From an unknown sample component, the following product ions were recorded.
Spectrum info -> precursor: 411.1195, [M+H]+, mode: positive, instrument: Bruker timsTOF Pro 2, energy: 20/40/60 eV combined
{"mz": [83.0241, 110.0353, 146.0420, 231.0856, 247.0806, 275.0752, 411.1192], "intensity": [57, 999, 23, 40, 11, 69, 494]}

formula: C17H14F4N6O2
smiles: Cn1cnc(C(=O)N2CCC(c3nc(-c4cccc(F)c4)no3)(C(F)(F)F)C2)n1
